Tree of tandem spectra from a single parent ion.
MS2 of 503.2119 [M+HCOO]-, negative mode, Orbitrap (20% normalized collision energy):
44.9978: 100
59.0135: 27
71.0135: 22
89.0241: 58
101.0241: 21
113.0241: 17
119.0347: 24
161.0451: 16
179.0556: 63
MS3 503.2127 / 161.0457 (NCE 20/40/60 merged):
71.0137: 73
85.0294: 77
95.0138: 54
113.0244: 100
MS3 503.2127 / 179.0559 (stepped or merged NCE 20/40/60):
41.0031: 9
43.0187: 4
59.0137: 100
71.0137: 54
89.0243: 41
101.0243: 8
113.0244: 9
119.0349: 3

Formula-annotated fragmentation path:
C23H35O12-, minus C17H26O7 gives C6H9O5-
C23H35O12-, minus C17H24O6 gives C6H11O6-
Determine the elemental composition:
C22H34O10
Chemotaxonomic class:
Lipids and lipid-like molecules / Prenol lipids
Can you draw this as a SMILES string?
C=C(C(=O)OC)C1CCC2(C)C(OC3OC(CO)C(O)C(O)C3O)CC(=O)C(C)C2C1O
